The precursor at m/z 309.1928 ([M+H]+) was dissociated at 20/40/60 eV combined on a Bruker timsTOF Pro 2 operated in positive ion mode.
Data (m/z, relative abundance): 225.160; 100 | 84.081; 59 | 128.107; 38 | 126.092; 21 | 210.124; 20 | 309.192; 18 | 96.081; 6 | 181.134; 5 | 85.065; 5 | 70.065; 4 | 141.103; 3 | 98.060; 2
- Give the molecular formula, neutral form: C15H24N4O3
- Output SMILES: Cc1nc(CN(CC(=O)N2CCCC2)CC2CCCO2)no1
- Identity: 2-{[(5-methyl-1,2,4-oxadiazol-3-yl)methyl][(oxolan-2-yl)methyl]amino}-1-(pyrrolidin-1-yl)ethan-1-one
